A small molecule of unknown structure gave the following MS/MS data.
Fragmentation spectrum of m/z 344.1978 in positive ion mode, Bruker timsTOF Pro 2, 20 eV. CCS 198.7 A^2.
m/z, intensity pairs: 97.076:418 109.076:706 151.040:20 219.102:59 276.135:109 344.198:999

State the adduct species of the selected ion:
[M+H]+
Which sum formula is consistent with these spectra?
C19H25N3O3
Candidate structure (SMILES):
COc1ccc(C(=O)NCc2cnn(C)c2C)cc1OC1CCCC1
